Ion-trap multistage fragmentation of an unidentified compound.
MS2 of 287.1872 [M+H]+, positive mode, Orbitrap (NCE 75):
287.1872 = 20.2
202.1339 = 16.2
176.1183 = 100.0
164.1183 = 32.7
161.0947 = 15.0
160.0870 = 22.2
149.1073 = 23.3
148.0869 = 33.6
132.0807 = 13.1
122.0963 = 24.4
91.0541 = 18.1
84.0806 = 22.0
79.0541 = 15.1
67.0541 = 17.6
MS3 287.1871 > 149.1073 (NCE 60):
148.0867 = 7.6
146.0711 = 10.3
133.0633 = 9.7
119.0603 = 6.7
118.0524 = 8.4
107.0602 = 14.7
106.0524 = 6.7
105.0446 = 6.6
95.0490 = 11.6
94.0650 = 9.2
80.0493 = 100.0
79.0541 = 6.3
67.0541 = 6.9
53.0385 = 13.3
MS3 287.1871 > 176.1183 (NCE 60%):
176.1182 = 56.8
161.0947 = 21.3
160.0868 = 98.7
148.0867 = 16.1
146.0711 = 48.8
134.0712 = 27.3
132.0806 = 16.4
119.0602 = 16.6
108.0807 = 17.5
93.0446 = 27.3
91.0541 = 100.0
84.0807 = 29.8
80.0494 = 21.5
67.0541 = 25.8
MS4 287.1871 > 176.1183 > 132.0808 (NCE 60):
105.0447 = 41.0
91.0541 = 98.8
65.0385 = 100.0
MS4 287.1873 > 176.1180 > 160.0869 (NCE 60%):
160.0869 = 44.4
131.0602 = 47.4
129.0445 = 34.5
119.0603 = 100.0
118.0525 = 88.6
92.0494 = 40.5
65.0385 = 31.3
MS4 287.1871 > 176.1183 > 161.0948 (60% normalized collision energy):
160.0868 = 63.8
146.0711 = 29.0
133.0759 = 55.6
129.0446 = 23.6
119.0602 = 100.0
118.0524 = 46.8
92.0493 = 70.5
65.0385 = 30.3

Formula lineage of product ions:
C16H23N4O+ -(C7H10N2O)-> C9H13N2+
C16H23N4O+ -(C6H9NO)-> C10H14N3+ -(CH4N2)-> C9H10N+
C16H23N4O+ -(C6H9NO)-> C10H14N3+ -(CH4)-> C9H10N3+
C16H23N4O+ -(C6H9NO)-> C10H14N3+ -(CH3)-> C9H11N3+
- Deduce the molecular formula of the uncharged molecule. C16H22N4O
- Structure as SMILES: O=C1CC2(CCN(c3ncnc4c3CCCCC4)C2)CN1
